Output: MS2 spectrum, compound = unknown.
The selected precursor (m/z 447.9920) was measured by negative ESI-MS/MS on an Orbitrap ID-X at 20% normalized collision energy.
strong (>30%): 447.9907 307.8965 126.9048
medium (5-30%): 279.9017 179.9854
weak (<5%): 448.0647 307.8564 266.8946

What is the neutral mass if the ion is [M-H]-? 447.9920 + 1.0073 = 448.9993 Da.
The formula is C15H17ClIN3O3 (-2.3 ppm, RDBE 8).
How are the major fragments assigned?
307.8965 C8H4ClINO2-, loss of C7H12N2O
279.9017 C7H4ClINO-, loss of C8H12N2O2
266.8946 C6H3ClINO-, loss of C9H13N2O2
179.9854 C8H3ClNO2-, loss of C7H13IN2O
126.9048 I-, loss of C15H16ClN3O3; iodide
The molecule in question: K-Ras(G12C) inhibitor 12 (C15H17ClIN3O3), SMILES c1(Cl)cc(O)c(NCC(=O)N2CCN(C(=O)C=C)CC2)cc1I.
